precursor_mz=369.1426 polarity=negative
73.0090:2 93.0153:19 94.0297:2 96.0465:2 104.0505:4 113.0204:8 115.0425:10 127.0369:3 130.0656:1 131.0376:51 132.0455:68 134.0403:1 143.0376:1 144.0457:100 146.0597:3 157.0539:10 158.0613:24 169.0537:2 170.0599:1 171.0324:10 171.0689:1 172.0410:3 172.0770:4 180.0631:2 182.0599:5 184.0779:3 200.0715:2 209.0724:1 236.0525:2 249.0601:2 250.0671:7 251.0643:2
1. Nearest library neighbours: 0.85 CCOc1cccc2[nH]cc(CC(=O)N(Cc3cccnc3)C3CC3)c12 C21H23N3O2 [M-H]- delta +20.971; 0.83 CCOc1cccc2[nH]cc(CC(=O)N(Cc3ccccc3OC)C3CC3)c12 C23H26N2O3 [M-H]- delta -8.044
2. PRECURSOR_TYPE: [M-H]-
3. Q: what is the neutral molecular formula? C21H20F2N2O2
4. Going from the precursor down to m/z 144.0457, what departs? C12H13F2NO
5. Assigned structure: COc1cccc2[nH]cc(CC(=O)N(Cc3ccc(F)cc3F)C3CC3)c12
6. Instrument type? Bruker timsTOF Pro 2
7. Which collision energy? 60 eV
8. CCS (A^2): 181.0
